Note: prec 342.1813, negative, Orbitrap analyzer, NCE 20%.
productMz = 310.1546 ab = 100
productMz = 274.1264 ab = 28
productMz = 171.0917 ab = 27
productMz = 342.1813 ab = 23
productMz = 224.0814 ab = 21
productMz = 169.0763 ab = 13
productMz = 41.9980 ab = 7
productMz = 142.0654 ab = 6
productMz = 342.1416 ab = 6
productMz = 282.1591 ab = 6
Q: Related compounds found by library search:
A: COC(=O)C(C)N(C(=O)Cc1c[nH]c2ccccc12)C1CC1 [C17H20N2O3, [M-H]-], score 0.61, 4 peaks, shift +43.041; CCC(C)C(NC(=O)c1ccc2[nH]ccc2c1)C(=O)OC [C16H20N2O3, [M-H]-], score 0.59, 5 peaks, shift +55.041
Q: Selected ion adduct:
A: [M-H]-
Q: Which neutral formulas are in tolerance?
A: C19H28ClF2N (+2.2 ppm), C19H25N3O3 (-3.0 ppm), C10H27FN7O3P (-3.3 ppm), C17H24F3N3O (+4.2 ppm), C12H25N9OS (-5.0 ppm); 19 CHNOPSFCl formulas within 5 ppm
Q: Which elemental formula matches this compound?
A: C19H25N3O3
Q: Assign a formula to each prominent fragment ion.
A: 310.1546 C18H20N3O2-; 282.1591 C17H20N3O-; 224.0814 C13H10N3O-; 171.0917 C11H11N2-; 169.0763 C11H9N2-; 142.0654 C10H8N-; 41.9980 CNO-
Q: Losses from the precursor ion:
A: CH4O (methanol) to 310.1546
Q: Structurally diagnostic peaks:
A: 41.9980 = cyanate
Q: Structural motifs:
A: ester; methoxy; urea; benzene ring; indole
Q: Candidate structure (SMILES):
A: COC(=O)C(CC(C)C)NC(=O)N1CCc2c([nH]c3ccccc23)C1
